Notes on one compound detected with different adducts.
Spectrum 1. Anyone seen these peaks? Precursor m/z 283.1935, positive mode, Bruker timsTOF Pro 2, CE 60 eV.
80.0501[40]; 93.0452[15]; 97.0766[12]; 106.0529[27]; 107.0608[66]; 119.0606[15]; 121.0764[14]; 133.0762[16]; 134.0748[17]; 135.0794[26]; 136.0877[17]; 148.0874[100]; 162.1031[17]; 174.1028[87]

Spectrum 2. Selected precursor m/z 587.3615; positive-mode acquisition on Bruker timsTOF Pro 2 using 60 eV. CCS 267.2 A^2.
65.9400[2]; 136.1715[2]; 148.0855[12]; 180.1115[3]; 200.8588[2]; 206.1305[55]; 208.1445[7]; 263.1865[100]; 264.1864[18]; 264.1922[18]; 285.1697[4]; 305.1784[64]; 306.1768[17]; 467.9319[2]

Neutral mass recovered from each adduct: 282.1862 from 283.1935 as [M+H]+; 282.1861 from 587.3615 as [2M+Na]+.
1. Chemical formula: C14H23FN4O
2. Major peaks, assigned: from the [M+H]+ precursor, 174.1028 C10H12N3+, 162.1031 C9H12N3+, 148.0874 C8H10N3+, 107.0608 C6H7N2+, 106.0529 C6H6N2+
3. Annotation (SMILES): COCc1nc(C)cc(N2CCN(CCCF)CC2)n1
